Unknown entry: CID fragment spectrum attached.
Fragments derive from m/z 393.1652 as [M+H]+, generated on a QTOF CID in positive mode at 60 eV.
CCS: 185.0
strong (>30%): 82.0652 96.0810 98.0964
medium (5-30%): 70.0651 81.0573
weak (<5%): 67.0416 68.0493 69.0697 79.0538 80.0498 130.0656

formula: C20H25FN2O3S
smiles: COc1ccc(S(=O)(=O)N(c2ccccc2)C2CCN(C)CC2)c(C)c1F
